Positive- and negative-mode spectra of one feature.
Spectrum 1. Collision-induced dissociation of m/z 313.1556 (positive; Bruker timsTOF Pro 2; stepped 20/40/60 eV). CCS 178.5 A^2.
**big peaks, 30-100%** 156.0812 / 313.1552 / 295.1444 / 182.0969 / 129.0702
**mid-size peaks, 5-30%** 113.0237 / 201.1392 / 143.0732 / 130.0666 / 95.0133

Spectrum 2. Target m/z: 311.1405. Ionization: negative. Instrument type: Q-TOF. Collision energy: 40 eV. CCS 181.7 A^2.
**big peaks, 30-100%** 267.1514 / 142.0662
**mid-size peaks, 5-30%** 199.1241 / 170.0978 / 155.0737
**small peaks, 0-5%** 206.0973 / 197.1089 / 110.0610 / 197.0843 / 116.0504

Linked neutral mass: 312.1483 from 313.1556 as [M+H]+, 312.1478 from 311.1405 as [M-H]-
What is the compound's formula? C18H20N2O3. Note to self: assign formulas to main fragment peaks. from the [M-H]- precursor, 267.1514 C17H19N2O-; 199.1241 C13H15N2-; 170.0978 C12H12N-; 155.0737 C11H9N-; 142.0662 C10H8N-. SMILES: O=C(O)C1(C(=O)N2CCC(c3c[nH]c4ccccc34)CC2)CC1. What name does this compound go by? 1-[4-(1H-indol-3-yl)piperidine-1-carbonyl]cyclopropane-1-carboxylic acid.
